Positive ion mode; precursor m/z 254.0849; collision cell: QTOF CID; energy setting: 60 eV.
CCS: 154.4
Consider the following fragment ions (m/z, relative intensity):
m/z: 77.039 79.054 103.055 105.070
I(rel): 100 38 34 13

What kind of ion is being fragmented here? [M+H-H2O]+. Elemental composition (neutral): C12H17NO4S. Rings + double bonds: 5. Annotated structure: Cc1ccc(C)c(S(=O)(=O)NCCCC(=O)O)c1. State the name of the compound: 4-(2,5-dimethylbenzenesulfonamido)butanoic acid.
